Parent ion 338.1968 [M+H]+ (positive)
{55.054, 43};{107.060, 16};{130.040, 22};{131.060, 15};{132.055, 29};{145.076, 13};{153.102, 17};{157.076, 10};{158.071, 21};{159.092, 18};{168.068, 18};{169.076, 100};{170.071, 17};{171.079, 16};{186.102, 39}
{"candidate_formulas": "C15H28FNO6 (-1.6 ppm), C19H23N5O (-2.2 ppm), C11H25ClFN9 (-3.0 ppm), C13H28ClN5O3 (+4.3 ppm), C12H28N5O4P (+4.8 ppm); 12 CHNOPSFCl formulas within 5 ppm", "formula": "C19H23N5O", "fragments": "186.102 C11H12N3+, 169.076 C11H9N2+, 168.068 C11H8N2+, 159.092 C10H11N2+, 158.071 C9H8N3+, 132.055 C7H6N3+, 130.040 C7H4N3+, 55.054 C4H7+", "rdbe": "11", "smiles": "CC(C)(C)c1ccc(OCC2CCN(c3cccnc3C#N)C2)nn1", "instrument": "Orbitrap ID-X", "collision_energy": "NCE 60"}
